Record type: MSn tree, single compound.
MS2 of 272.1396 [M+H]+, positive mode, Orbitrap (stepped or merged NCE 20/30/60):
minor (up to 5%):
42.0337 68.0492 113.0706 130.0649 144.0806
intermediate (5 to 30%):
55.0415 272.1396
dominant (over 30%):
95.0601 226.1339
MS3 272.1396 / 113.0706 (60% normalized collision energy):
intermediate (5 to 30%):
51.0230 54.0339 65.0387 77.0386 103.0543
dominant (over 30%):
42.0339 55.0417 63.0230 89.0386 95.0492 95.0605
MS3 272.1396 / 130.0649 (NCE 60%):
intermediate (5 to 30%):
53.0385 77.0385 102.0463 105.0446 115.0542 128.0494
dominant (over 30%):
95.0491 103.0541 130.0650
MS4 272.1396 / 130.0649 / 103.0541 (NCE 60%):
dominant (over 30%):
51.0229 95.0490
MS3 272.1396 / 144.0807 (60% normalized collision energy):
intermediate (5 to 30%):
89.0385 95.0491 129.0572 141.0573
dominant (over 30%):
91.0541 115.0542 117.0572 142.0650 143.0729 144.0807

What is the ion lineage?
C15H18N3O2+, minus C6H10N2O2 gives C9H8N+, minus CHN gives C8H7+
C15H18N3O2+, minus C5H8N2O2 gives C10H10N+
Q: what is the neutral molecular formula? C15H17N3O2. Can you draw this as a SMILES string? Cn1ccc(CN2CCC(C(=O)O)c3ccccc32)n1.
